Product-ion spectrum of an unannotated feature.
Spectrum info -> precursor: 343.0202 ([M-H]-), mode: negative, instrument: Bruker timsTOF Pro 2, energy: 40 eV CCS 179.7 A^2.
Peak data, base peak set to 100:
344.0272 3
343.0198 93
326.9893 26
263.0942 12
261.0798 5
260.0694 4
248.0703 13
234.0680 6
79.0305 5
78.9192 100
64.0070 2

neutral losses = BrH (hydrogen bromide) to 263.0942
formula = C15H13BrN4O
smiles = Cc1ccc(C=Cc2nc3c(cnn3C)c(=O)[nH]2)cc1Br
name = 6-[2-(3-bromo-4-methylphenyl)ethenyl]-1-methyl-1H,4H,5H-pyrazolo[3,4-d]pyrimidin-4-one
